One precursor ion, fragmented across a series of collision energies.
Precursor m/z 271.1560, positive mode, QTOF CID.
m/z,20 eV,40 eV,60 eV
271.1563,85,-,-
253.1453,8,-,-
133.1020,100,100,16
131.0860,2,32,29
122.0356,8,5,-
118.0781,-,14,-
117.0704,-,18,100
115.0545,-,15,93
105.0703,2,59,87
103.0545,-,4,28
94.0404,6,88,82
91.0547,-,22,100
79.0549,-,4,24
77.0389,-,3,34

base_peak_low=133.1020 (C10H13+); base_peak_high=117.0704 (C9H9+)
Q: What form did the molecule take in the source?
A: [M+H]+
Q: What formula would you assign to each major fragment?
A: 133.1020 C10H13+; 131.0860 C10H11+; 118.0781 C9H10+; 117.0704 C9H9+; 115.0545 C9H7+; 105.0703 C8H9+; 103.0545 C8H7+; 94.0404 C4H4N3+
Q: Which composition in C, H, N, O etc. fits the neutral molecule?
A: C15H18N4O
Q: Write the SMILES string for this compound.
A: Cc1cc(C)cc(CCNC(=O)c2nccnc2N)c1
